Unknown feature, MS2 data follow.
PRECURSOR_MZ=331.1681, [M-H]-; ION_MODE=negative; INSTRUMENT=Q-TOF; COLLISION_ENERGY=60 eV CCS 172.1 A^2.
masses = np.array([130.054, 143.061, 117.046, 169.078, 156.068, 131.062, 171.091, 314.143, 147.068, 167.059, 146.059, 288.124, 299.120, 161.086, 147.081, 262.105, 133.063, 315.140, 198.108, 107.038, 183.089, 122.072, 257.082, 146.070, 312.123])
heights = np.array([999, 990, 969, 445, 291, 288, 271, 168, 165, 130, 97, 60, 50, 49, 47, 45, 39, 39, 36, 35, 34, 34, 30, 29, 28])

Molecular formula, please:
C19H20N6
Canonical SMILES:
Cc1nnc(N2CCCC(c3nc4ccccc4[nH]3)C2)c(C#N)c1C
